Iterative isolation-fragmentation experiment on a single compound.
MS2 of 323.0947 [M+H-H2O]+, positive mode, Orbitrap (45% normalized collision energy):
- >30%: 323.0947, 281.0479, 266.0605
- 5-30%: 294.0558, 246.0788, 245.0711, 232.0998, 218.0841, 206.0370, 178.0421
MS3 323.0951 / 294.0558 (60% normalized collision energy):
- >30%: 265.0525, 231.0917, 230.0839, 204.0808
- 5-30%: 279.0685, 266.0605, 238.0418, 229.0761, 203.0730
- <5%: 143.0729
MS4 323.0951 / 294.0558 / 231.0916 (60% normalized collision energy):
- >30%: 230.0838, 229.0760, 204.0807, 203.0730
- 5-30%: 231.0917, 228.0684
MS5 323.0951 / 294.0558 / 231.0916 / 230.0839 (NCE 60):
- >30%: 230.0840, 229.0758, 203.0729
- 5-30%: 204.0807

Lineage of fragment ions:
C19H16ClN2O+, minus C2H5 gives C17H11ClN2O+, minus CClO gives C16H11N2+, minus H gives C16H10N2+
- Candidate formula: C19H17ClN2O2
- Structure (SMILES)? CCCN1C(=O)C(O)(c2c[nH]c3ccccc23)c2cc(Cl)ccc21
- What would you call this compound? 5-chloro-1-propyl-3-hydroxy-1,3-dihydro-3,3'-(1'H,2H)-bisindol-2-one
